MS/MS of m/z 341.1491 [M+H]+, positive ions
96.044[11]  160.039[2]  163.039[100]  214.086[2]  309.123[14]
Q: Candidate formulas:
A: C16H24ClF3O2 (+0.4 ppm), C17H22F2N2OS (-0.8 ppm), C19H20N2O4 (-1.4 ppm), C19H23ClF2O (+3.7 ppm), C12H25FN4O2S2 (+4.5 ppm); 31 CHNOPSFCl formulas within 5 ppm
Q: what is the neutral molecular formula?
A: C19H20N2O4
Q: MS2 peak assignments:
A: 309.123 C18H17N2O3+, 163.039 C9H7O3+, 96.044 C5H6NO+
Q: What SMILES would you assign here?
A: COC(=O)c1ccccc1C(=O)N1CCC(Oc2cccnc2)CC1
Q: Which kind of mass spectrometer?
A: Orbitrap ID-X
Q: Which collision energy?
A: NCE 30%
